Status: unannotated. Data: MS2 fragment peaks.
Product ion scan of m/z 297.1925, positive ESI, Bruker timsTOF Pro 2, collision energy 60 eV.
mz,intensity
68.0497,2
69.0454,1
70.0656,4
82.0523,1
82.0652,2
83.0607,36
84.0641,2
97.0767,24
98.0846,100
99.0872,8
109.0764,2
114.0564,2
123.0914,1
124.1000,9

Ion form [M+H]+; neutral M computed as 297.1925 - 1.0073 = 296.1852.
Elemental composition C14H24N4O3 (+1.3 ppm, RDBE 5), picked from 12 formulas within 10 ppm.
Given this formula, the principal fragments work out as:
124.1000 C7H12N2+, loss of C7H13N2O3
98.0846 C5H10N2+, loss of C9H15N2O3
97.0767 C5H9N2+, loss of C9H16N2O3
83.0607 C4H7N2+, loss of C10H18N2O3
70.0656 C4H8N+, loss of C10H17N3O3
Answer: C14H24N4O3, C(C(C)C)C(C(=O)O)N1CCN(C)C(c2nc(C)no2)C1
